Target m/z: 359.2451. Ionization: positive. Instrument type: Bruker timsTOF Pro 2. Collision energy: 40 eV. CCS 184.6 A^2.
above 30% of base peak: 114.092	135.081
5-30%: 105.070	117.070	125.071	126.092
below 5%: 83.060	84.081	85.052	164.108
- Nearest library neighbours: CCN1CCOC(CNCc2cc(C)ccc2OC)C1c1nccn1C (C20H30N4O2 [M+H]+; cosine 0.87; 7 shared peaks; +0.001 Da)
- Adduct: [M+H]+
- Neutral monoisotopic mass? 358.2369
- What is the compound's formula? C20H30N4O2
- Functional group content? alcohol; secondary amine; tertiary amine; benzene ring; morpholine; imidazole
- SMILES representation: N1(CC)CCOC(CNC(C)c2cccc(CO)c2)C1c1nccn1C
